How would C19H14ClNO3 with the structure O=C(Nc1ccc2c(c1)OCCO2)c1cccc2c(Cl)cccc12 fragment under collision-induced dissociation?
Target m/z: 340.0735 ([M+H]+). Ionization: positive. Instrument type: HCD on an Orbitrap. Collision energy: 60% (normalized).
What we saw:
# Product m/z,int
150.0546,19
179.0254,31
189.0098,100
